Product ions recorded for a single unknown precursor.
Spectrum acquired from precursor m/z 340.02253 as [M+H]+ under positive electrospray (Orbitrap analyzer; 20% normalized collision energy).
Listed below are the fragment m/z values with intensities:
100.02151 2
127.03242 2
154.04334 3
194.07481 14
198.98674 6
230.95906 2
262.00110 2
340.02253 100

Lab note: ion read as [M+H]+, so M = 340.02253 - 1.0073 = 339.0153 Da.
The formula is C12H14BrN5S (-0.2 ppm, RDBE 8).
Product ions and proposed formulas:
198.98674 C7H8BrN2+, loss of C5H7N3S
194.07481 C9H12N3S+, loss of C3H3BrN2
Bond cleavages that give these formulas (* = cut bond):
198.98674 *CC(C*)Cn1cc(Br)cn1
194.07481 *CC1CN(c2nc(C3CC3)ns2)C1
Match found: C12H14BrN5S / Brc1cnn(CC2CN(c3nc(C4CC4)ns3)C2)c1
